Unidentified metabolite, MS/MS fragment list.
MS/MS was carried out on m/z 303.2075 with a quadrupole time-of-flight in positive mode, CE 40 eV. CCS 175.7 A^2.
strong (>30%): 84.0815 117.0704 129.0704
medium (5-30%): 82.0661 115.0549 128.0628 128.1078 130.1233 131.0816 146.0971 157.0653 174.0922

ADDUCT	[M+H]+
FORMULA	C18H26N2O2
NAME	1-(3-ethoxypiperidin-1-yl)-2-(1,2,3,4-tetrahydroisoquinolin-5-yl)ethan-1-one
SMILES	CCOC1CCCN(C(=O)Cc2cccc3c2CCNC3)C1
